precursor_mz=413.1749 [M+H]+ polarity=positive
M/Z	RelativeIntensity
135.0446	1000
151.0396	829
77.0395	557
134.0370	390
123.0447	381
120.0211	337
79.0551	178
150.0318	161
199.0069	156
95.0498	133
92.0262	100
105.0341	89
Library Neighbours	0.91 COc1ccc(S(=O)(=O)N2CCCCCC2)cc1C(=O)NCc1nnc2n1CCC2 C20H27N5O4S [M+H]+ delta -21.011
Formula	C19H28N2O6S
Smiles	CCC1CN(C(=O)c2cc(S(=O)(=O)N3CCOCC3)ccc2OC)CCCO1
Name	2-ethyl-4-[2-methoxy-5-(morpholine-4-sulfonyl)benzoyl]-1,4-oxazepane
Instrument	Bruker timsTOF Pro 2
Collision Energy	60 eV
Ccs	198.4
